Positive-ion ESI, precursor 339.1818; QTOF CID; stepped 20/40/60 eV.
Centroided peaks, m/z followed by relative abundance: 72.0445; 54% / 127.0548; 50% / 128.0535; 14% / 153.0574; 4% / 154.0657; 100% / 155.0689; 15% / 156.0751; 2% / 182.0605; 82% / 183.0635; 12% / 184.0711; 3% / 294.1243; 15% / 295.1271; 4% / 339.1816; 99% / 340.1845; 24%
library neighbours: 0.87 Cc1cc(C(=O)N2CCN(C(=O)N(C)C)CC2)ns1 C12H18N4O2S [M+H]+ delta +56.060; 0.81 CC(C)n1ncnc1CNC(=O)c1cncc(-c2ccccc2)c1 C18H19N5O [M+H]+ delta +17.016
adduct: [M+H]+
candidate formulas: C19H22N4O2 (+0.7 ppm), C11H23F5N4O2 (+1.2 ppm), C12H22N10S (-1.3 ppm), C16H26N4O2S (-9.2 ppm); 38 CHNOPSFCl formulas within 10 ppm
formula: C19H22N4O2
fragments: 182.0605 C12H8NO+; 154.0657 C11H8N+; 72.0445 C3H6NO+
groups: amide; urea; benzene ring; pyridine; piperazine
smiles: CN(C)C(=O)N1CCN(C(=O)c2cncc(-c3ccccc3)c2)CC1
